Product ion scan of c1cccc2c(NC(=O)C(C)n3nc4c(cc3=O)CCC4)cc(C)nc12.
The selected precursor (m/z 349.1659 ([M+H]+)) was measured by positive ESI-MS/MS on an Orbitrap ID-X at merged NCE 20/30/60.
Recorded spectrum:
strong (>30%): 159.0915 163.0865
medium (5-30%): 191.0815 349.1654
weak (<5%): 137.0707
